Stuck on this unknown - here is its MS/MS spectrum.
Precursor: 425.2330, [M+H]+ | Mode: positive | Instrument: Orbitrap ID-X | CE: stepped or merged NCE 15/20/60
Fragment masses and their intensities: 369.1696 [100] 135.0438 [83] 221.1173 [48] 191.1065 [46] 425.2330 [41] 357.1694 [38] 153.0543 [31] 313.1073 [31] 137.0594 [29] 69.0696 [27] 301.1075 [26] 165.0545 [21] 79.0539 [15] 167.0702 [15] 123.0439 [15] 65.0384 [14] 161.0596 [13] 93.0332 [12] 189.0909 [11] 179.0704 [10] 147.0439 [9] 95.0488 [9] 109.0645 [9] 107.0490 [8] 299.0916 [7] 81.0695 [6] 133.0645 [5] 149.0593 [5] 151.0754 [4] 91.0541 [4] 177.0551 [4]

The [M+H]+ assignment implies a neutral mass of 425.2330 - 1.0073 = 424.2257 Da.
Mass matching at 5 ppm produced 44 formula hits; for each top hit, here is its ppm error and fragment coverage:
C19H32N6O3S +0.2 ppm, 100%
C26H32O5 +1.8 ppm, 100%
C14H33ClN10OS +2.2 ppm, 99%
C24H34F2O2S +2.3 ppm, 100%
C21H33ClN4O3 +3.8 ppm, 90%
Tied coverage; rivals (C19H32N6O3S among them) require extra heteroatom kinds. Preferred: C26H32O5, +1.8 ppm, RDBE 11.
Diagnostic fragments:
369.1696 C22H25O5+, loss of butene (C4H8)
357.1694 C21H25O5+, loss of isoprene (C5H8)
221.1173 C13H17O3+, loss of C13H16O2
191.1065 C12H15O2+, loss of C14H18O3
135.0438 C8H7O2+, loss of C18H26O3
Predicted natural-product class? Shikimates and Phenylpropanoids > Isoflavonoids
Confirmed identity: Licoricidin, C26H32O5, COc1c(CC=C(C)C)c(O)cc2c1CC(c1ccc(O)c(CC=C(C)C)c1O)CO2
